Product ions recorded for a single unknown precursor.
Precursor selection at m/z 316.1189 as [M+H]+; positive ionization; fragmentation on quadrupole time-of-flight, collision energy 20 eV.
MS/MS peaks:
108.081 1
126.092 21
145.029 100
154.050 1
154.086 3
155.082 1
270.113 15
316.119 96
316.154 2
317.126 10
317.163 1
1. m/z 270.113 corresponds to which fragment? C16H16NO3+
2. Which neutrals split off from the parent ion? CH2O2 (formic acid (or H2O + CO)) to 270.113
3. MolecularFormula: C17H17NO5
4. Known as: (3aS,7aS)-2-(1-benzofuran-3-carbonyl)-octahydropyrano[3,4-c]pyrrole-7a-carboxylic acid
5. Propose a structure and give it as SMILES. O=C(c1coc2ccccc12)N1CC2COCCC2(C(=O)O)C1
